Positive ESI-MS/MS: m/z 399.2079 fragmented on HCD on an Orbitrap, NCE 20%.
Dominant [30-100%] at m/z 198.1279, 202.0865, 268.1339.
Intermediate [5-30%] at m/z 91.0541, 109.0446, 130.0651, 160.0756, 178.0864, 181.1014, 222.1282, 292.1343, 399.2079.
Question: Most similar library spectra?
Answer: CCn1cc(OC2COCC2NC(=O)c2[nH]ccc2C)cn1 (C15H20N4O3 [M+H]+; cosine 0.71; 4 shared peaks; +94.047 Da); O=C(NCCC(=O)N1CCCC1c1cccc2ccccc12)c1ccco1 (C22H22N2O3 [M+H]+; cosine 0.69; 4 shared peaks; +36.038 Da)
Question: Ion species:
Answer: [M+H]+
Question: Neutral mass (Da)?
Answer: 398.1994
Question: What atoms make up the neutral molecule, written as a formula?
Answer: C26H26N2O2
Question: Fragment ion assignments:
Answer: 268.1339 C17H18NO2+; 202.0865 C12H12NO2+; 198.1279 C14H16N+
Question: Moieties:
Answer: ester, methoxy, tertiary amine, benzene ring, indole
Question: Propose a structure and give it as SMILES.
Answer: O(C)C(=O)C(Cc1c[nH]c2ccccc12)N(Cc1ccccc1)Cc1ccccc1
Question: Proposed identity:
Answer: TRPM8 antagonist 2
